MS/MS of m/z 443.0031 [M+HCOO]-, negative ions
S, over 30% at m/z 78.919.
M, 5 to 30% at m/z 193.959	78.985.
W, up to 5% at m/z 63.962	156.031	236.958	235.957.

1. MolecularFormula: C14H15BrN4O3S
2. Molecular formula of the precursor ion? C15H16BrN4O5S-
3. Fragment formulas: 78.985 CH3O2S-; 78.919 Br-; 63.962 O2S-
4. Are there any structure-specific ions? 78.919 = bromide
5. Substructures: amide, sulfone, benzene ring, aryl bromide
6. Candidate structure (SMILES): CC1(NC(=O)c2cn(-c3cccc(Br)c3)nn2)CCS(=O)(=O)C1
7. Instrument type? Bruker timsTOF Pro 2
8. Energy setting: 60 eV
9. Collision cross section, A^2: 193.8
